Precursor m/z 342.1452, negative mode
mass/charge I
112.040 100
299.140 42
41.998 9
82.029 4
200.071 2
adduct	[M-H]-
candidate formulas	C10H25N5O6S (-0.2 ppm), C18H21N3O4 (-2.1 ppm), C11H18FN9O3 (+2.4 ppm); 26 CHNOPSFCl formulas within 5 ppm
formula	C18H21N3O4
precursor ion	C18H20N3O4-
fragments	41.998 CNO-
rdbe	10
groups	amide; alcohol; benzene ring; pyrimidine
smiles	O=C(NCc1cn(CCO)c(=O)[nH]c1=O)c1ccc2c(c1)CCCC2
instrument	Orbitrap ID-X
collision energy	NCE 30
